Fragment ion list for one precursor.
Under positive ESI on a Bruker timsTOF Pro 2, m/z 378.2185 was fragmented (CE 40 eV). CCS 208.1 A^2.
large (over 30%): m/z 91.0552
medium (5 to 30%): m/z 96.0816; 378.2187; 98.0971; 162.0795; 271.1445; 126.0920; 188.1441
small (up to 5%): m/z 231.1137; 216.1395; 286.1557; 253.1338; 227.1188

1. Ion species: [M+H]+
2. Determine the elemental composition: C23H27N3O2
3. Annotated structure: CC1(C(=O)Nc2ccc3c(c2)CCC(=O)N3)CCN(Cc2ccccc2)CC1
4. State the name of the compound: 1-benzyl-4-methyl-N-(2-oxo-1,2,3,4-tetrahydroquinolin-6-yl)piperidine-4-carboxamide
